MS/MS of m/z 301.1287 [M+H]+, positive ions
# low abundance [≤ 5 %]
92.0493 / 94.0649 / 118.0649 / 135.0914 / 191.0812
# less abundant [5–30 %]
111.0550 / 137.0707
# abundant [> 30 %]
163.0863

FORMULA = C15H16N4O3
SMILES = CC(C(=O)Nc1ncccc1O)n1nc2c(cc1=O)CCC2
INSTRUMENT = Orbitrap ID-X
COLLISION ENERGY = NCE 60%
